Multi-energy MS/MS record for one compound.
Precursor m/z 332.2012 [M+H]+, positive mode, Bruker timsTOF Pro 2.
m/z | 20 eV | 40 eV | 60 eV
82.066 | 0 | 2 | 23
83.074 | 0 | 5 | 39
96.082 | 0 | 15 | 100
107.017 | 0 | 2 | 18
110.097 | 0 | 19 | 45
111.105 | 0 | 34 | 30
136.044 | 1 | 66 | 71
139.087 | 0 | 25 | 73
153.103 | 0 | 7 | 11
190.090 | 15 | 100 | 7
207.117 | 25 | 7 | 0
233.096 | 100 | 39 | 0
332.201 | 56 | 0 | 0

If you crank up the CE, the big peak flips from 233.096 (C9H17N2O3S+) to 96.082 (C6H10N+).
{"fragments": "233.096 C9H17N2O3S+; 207.117 C8H19N2O2S+; 190.090 C8H16NO2S+; 153.103 C8H13N2O+; 139.087 C7H11N2O+; 136.044 C4H10NO2S+; 111.105 C7H13N+; 110.097 C7H12N+", "formula": "C15H29N3O3S", "smiles": "CS(=O)(=O)CCN1CCC(NC(=O)NC2CCCCC2)CC1"}
